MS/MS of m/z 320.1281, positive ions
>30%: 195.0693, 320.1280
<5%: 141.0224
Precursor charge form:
[M+H]+
Formulas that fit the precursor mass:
C20H17NO3 (-0.1 ppm), C8H17F4N7S (+1.9 ppm), C15H18ClN5O (+2.6 ppm), C10H15F6N5 (-7.3 ppm), C16H13N7O (+8.4 ppm); 49 CHNOPSFCl formulas within 10 ppm
Neutral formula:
C15H18ClN5O
Molecular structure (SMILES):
CNC(=O)c1ccn(C2CCCN(c3ccc(Cl)cn3)C2)n1
MS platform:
Bruker timsTOF Pro 2
Energy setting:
20 eV
Collision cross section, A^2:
169.5
